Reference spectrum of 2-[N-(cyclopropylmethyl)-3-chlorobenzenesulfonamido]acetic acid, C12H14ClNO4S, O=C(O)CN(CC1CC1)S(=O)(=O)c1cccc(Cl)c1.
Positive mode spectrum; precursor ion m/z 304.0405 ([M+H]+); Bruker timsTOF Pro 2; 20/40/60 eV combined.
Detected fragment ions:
Mass         INTENSITY    annotation
--------------------------------------
74.0148      3            C6H2+
75.0230      5            C6H3+
110.9998     100          C6H4Cl+
139.0062     6
174.9620     42           C6H4ClO2S+
203.9886     95           C7H7ClNO2S+
231.9842     2            C8H7ClNO3S+
249.9941     6            C8H9ClNO4S+
Ion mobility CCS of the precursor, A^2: 164.8
